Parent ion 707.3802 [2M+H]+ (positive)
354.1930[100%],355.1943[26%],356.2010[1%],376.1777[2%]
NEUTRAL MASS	353.1852
FORMULA	C19H23N5O2
PRECURSOR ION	C38H47N10O4+
INSTRUMENT	Bruker timsTOF Pro 2
COLLISION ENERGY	20 eV
CCS	253.5
